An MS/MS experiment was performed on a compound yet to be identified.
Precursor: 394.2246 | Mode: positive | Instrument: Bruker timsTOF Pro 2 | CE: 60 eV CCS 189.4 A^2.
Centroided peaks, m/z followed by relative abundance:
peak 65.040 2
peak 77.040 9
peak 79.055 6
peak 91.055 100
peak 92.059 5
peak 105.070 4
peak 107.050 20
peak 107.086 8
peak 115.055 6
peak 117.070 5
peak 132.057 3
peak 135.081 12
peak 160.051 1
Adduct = [M+H]+
Neutral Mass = 393.2165
Precursor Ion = C22H28N5O2+
Fragments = 135.081 C9H11O+; 107.050 C7H7O+; 91.055 C7H7+
Diagnostic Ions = 91.055 = benzyl/tropylium, 77.040 = phenyl
Formula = C22H27N5O2
Rdbe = 12
Groups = amide; tertiary amine; benzene ring; pyridine; piperazine; imidazole
Smiles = CCOc1ccccc1CN1CCN(C(=O)c2ccnc3c2ncn3C)C(C)C1
Name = 4-[(2-ethoxyphenyl)methyl]-2-methyl-1-{3-methyl-3H-imidazo[4,5-b]pyridine-7-carbonyl}piperazine
